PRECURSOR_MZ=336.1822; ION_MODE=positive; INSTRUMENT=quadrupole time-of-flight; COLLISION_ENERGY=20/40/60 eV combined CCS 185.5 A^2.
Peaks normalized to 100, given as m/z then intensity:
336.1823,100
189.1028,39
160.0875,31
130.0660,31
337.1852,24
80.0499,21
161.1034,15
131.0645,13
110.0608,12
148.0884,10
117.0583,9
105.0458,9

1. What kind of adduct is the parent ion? [M+H]+
2. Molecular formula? C19H21N5O
3. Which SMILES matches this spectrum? Cc1cc(C)c(C#N)c(NCC2CC(=O)N(C)C2c2ccncc2)n1
